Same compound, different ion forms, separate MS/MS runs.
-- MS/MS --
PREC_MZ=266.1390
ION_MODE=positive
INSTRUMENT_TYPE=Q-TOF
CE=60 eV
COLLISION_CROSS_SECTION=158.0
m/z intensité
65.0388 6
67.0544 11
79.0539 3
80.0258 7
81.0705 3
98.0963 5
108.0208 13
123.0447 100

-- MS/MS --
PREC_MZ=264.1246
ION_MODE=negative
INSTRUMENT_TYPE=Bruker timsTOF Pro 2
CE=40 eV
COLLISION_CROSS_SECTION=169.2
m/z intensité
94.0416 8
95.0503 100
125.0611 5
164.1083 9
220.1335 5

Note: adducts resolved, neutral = 265.1317 from 266.1390 as [M+H]+; 265.1319 from 264.1246 as [M-H]-.
Question: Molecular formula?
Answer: C14H19NO4
Question: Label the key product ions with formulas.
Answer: from the [M+H]+ precursor, 123.0447 C7H7O2+; 108.0208 C6H4O2+; 80.0258 C5H4O+; 67.0544 C5H7+; 65.0388 C5H5+
Question: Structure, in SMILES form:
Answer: CCc1ccc(C(=O)NC2(C(=O)O)CCCCC2)o1
